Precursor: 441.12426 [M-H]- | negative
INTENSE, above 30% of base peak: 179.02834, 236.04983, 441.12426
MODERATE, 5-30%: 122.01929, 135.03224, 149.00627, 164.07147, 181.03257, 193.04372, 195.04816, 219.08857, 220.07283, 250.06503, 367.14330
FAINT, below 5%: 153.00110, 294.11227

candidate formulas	C21H22N4O5S (+1.0 ppm), C16H20ClF5N6O (+1.8 ppm), C13H26F3N2O9P (-2.9 ppm); 143 CHNOPSFCl formulas within 5 ppm
formula	C21H22N4O5S
fragments	250.06503 C11H12N3O2S-, 236.04983 C10H10N3O2S-, 164.07147 C9H10NO2-
smiles	CCOC(=O)c1ccc(NC(=O)CSc2c(C)cnc3c2c(=O)n(C)c(=O)n3C)cc1
instrument	Orbitrap ID-X
collision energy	merged NCE 20/30/60
